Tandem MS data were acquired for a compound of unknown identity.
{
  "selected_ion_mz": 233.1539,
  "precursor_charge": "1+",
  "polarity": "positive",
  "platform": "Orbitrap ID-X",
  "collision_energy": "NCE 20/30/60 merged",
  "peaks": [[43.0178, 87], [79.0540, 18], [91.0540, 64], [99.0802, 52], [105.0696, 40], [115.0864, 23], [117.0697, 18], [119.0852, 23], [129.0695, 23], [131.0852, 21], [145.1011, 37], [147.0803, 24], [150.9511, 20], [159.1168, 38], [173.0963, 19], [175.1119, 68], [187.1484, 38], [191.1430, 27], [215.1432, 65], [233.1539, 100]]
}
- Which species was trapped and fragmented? [M+H-H2O]+
- Formula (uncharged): C15H22O3
- Deduced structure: OC12CCC(C)(O)C1CC(=C(C)C)C(=O)C=C2C
- Identified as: Aerugidiol
